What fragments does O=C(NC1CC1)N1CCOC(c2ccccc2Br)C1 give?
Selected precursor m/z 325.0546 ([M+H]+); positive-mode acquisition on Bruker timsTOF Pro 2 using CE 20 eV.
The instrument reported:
>30%: [267.998 [C11H11BrNO2+]]
5-30%: [198.976 [C8H8BrO+], 242.018 [C10H13BrNO+], 325.055 [C14H18BrN2O2+]]
<5%: [70.030 [C3H4NO+], 72.046 [C3H6NO+], 120.058 [C8H8O+], 240.003 [C10H11BrNO+], 249.987 [C11H9BrNO+]]
